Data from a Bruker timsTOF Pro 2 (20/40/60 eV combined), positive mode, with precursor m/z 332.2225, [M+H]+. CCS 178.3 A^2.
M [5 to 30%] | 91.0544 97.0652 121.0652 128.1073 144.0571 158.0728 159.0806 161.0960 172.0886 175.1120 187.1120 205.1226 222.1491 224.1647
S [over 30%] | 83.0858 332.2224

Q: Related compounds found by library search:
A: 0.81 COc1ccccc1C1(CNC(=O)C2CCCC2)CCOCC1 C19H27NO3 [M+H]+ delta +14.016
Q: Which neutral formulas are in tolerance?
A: C20H29NO3 (+1.4 ppm), C10H27F2N7O3 (+2.7 ppm), C17H33NO3S (-8.7 ppm), C15H27F2N5O (-9.5 ppm); 14 CHNOPSFCl formulas within 10 ppm
Q: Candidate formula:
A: C20H29NO3
Q: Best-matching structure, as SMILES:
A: N(CC1(c2ccccc2OC)CCOCC1)C(=O)C1CCCCC1
Q: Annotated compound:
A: N-{[4-(2-methoxyphenyl)oxan-4-yl]methyl}cyclohexanecarboxamide
